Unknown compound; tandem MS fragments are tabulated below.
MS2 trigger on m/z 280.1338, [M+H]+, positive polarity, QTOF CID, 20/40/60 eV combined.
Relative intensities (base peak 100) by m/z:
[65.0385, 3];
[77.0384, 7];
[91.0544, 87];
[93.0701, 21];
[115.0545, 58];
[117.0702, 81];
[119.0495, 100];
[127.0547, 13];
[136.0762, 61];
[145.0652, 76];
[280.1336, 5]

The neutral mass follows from [M+H]+ as 280.1338 - 1.0073 = 279.1265 Da.
Only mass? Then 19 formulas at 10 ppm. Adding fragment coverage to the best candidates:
C15H18FNO3 -2.0 ppm, 100%
C18H17NO2 +2.1 ppm, 100%
C11H14FN7O +7.7 ppm, 100%
C15H21NO2S -9.9 ppm, 100%
Coverage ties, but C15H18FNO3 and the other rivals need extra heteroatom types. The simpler C18H17NO2 is right (+2.1 ppm; RDBE 11).
Formulas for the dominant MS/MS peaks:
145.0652 C10H9O+, loss of C8H9NO
136.0762 C8H10NO+, loss of C10H8O
119.0495 C8H7O+, loss of C10H11NO
117.0702 C9H9+, loss of C9H9NO2
115.0545 C9H7+, loss of C9H11NO2
93.0701 C7H9+, loss of C11H9NO2
91.0544 C7H7+, loss of C11H11NO2
Fragment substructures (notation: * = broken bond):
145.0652 *CCc1cc2ccccc2o1
136.0762 *NC(=O)c1ccccc1C
119.0495 *C(=O)c1ccccc1C
93.0701 *c1ccccc1C
These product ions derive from c1(C(=O)NCCc2cc3ccccc3o2)ccccc1C, molecular formula C18H17NO2.
